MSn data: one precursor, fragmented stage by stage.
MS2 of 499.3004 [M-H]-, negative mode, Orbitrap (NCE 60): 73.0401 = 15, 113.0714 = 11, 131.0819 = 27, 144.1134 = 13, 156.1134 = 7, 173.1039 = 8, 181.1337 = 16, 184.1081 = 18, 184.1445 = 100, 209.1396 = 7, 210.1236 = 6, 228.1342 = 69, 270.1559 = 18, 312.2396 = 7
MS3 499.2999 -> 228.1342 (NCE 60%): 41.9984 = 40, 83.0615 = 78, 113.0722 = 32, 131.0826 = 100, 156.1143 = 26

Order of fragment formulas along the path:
C21H39N8O6- -(C11H21N5O3)-> C10H18N3O3-
Q: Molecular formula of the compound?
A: C21H40N8O6
Q: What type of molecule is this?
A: Polypeptides
Q: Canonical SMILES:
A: CC(O)C(N)C(=O)NC(CCCCN)C(=O)N1CCCC1C(=O)NC(CCCN=C(N)N)C(=O)O
Q: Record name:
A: Tuftsin
